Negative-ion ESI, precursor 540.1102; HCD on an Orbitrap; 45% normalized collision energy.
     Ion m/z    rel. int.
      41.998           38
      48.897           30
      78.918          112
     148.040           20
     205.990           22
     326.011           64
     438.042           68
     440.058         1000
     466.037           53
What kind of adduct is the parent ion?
[M-H]-
What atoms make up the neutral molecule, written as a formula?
C27H26BrF2N3O2
Structural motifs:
carbamate; benzene ring; pyrrolidine; imidazole; aryl bromide
Candidate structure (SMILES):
CC(C)(C)OC(=O)N1CC2(CC2)CC1c1ncc(-c2ccc3c(c2)C(F)(F)c2cc(Br)ccc2-3)[nH]1
